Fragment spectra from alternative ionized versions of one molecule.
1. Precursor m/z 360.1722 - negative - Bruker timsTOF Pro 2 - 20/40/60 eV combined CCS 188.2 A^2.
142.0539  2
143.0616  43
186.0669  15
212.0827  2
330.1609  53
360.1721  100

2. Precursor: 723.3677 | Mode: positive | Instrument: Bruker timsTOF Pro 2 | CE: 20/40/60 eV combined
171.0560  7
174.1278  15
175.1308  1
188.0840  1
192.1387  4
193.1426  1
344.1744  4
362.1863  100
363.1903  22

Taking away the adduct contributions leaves 361.1795 from 360.1722 as [M-H]-; 361.1802 from 723.3677 as [2M+H]+.
Formula	C22H23N3O2
Fragments	from the [2M+H]+ precursor, 362.1863 C22H24N3O2+; 344.1744 C22H22N3O+; 192.1387 C12H18NO+; 174.1278 C12H16N+; 171.0560 C10H7N2O+
Smiles	O=C(c1c[nH]c(-c2ccccc2)n1)N1CCCC(CO)(c2ccccc2)C1
